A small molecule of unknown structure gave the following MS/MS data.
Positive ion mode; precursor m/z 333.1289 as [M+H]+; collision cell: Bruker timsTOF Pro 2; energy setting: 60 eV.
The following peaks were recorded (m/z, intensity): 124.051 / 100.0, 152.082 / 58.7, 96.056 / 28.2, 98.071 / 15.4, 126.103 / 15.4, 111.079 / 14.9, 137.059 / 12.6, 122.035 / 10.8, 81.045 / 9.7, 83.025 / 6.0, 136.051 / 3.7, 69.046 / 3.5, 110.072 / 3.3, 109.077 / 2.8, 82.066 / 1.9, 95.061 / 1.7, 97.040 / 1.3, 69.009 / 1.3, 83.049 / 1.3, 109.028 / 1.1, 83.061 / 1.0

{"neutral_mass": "332.1209", "precursor_ion": "C12H16F3N6O2+", "fragments": "152.082 C7H10N3O+; 124.051 C5H6N3O+; 96.056 C4H6N3+", "formula": "C12H15F3N6O2", "rdbe": "7", "groups": "urea; pyrazole; trifluoromethyl", "smiles": "c1(NC(=O)NC(C)c2nc(C(F)(F)F)no2)cc(CC)nn1C", "name": "3-(3-ethyl-1-methyl-1H-pyrazol-5-yl)-1-{1-[3-(trifluoromethyl)-1,2,4-oxadiazol-5-yl]ethyl}urea"}
